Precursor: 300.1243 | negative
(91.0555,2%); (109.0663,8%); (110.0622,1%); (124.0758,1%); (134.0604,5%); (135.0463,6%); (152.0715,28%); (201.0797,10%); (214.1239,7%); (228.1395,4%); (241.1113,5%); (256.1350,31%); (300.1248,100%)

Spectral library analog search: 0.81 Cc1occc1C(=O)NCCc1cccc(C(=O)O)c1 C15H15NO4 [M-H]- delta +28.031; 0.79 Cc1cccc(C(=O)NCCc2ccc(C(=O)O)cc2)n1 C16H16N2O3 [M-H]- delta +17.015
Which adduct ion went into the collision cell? [M-H]-
Top-ranked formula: C17H19NO4
Product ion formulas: 256.1350 C16H18NO2-; 241.1113 C15H15NO2-; 228.1395 C15H18NO-; 214.1239 C14H16NO-; 152.0715 C8H10NO2-; 135.0463 C8H7O2-; 134.0604 C8H8NO-; 109.0663 C7H9O-
SMILES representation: CC(C)c1occc1C(=O)NCCc1ccc(C(=O)O)cc1
Instrument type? Bruker timsTOF Pro 2
CE: 20 eV
CCS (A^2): 176.9
